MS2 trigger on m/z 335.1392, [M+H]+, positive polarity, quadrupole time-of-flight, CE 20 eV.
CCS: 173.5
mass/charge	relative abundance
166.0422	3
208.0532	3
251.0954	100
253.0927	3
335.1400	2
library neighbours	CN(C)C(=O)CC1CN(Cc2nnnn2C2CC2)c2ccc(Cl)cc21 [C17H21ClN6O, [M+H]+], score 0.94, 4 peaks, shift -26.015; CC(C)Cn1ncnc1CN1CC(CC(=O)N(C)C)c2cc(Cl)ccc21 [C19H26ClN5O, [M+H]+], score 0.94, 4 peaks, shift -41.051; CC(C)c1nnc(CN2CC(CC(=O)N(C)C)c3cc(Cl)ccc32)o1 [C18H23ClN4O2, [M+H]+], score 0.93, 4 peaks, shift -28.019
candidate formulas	C15H21F3N2OS (-2.2 ppm), C15H19ClN6O (+3.1 ppm), C8H15F5N8O (+9.1 ppm); 66 CHNOPSFCl formulas within 10 ppm
formula	C15H19ClN6O
smiles	CN(C)C(=O)CC1CN(Cc2nnnn2C)c2ccc(Cl)cc21
